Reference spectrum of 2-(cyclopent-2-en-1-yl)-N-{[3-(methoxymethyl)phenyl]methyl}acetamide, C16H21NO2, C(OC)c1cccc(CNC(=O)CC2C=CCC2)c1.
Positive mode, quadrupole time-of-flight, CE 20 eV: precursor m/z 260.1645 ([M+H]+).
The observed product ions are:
  79.055  7
  81.072  22
  105.071  100
  107.049  8
  129.069  19
  155.085  8
  169.102  15
  172.122  5
  199.111  8
  228.139  19
  260.168  11
CCS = 236.2
